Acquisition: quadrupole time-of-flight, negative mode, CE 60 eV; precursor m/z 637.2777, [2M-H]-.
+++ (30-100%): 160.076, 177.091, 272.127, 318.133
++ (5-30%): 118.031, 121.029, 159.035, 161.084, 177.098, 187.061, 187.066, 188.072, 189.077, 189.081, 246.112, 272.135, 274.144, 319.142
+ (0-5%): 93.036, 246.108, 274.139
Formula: C17H21NO5
Smiles: N1(C(=O)c2ccc(OCC3CCCO3)cc2)CCCC1C(=O)O
Name: (2R)-1-{4-[(oxolan-2-yl)methoxy]benzoyl}pyrrolidine-2-carboxylic acid
